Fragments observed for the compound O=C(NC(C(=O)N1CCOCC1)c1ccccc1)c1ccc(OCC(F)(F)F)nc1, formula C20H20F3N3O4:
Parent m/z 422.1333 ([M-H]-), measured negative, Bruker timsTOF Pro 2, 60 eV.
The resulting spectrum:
intense (30-100%): 93.023 119.026 [C6H3N2O-] 121.018
moderate (5-30%): 105.023 208.064 225.067 [C13H9N2O2-]
faint (0-5%): 76.019 [C5H2N-] 224.058 [C13H8N2O2-] 252.055
CCS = 202.8
